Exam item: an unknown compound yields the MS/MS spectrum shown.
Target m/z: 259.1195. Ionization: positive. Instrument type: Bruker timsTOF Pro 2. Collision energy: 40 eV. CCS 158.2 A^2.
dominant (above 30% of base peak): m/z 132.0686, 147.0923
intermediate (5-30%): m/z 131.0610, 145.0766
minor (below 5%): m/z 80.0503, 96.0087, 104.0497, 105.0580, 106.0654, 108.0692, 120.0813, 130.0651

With [M+H]+ as the ion type, we get M = 259.1195 - 1.0073 = 258.1122.
Got 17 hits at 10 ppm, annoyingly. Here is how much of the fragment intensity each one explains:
C13H14N4O2 +2.1 ppm, 98%
C10H15FN4O3 -2.3 ppm, 79%
C11H19N2O3P -4.3 ppm, 79%
C8H15ClN8 +5.4 ppm, 55%
Looks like C13H14N4O2 is the answer: fragments fit, +2.1 ppm, RDBE 9.
Annotated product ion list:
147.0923 C9H11N2+, loss of C4H4N2O2
145.0766 C9H9N2+, loss of C4H6N2O2
132.0686 C8H8N2+, loss of C5H7N2O2
131.0610 C8H7N2+, loss of C5H8N2O2
Matched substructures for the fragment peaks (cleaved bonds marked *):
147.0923 *C(c1nccc(C)n1)C1CC1
145.0766 *C(c1nccc(C)n1)C1CC1
132.0686 *c1ccnc(C(*)C2CC2)n1
131.0610 *c1ccnc(C(*)C2CC2)n1
Structure: Cc1ccnc(C(NC(=O)c2ccon2)C2CC2)n1 (C13H14N4O2).
